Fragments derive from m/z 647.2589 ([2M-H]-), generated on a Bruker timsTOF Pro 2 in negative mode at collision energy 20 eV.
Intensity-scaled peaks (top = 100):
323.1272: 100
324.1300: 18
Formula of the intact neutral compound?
C16H16N6O2
Give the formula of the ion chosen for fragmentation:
C32H31N12O4-
Identify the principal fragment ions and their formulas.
323.1272 C16H15N6O2-
